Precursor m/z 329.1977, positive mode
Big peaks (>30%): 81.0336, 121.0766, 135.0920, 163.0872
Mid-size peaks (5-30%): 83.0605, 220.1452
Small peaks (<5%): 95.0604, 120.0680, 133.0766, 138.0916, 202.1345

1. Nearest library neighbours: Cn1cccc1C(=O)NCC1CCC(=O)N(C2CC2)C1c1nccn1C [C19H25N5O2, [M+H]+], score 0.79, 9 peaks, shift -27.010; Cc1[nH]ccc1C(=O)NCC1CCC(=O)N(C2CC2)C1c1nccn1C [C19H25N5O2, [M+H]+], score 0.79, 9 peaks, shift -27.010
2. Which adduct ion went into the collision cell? [M+H]+
3. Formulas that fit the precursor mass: C18H24N4O2 (+1.5 ppm), C15H25FN4O3 (-2.0 ppm), C13H25ClN8 (+4.1 ppm); 30 CHNOPSFCl formulas within 10 ppm
4. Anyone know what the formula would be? C18H24N4O2
5. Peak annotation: 163.0872 C9H11N2O+, 135.0920 C8H11N2+, 121.0766 C7H9N2+, 83.0605 C4H7N2+, 81.0336 C5H5O+
6. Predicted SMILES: Cn1ccnc1C1C(CNCc2ccco2)CCC(=O)N1C1CC1
7. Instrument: Bruker timsTOF Pro 2
8. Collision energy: 40 eV
9. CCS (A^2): 173.2
